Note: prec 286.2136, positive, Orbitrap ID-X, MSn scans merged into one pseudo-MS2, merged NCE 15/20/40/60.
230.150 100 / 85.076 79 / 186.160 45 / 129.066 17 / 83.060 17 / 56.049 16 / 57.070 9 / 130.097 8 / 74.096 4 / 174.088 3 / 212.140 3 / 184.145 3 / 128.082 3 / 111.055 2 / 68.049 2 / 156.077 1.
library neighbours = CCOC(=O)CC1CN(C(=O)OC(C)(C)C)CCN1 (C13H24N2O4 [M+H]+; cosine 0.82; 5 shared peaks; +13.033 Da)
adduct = [M+H]+
candidate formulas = C14H27N3O3 (+3.8 ppm), C12H24FN7 (-4.9 ppm)
formula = C14H27N3O3
neutral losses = C4H8 (butene) to 230.150, C5H8O2 (a Boc group, as isobutene + CO2) to 186.160
smiles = CC(C)(C)NC(=O)C1CN(C(=O)OC(C)(C)C)CCN1
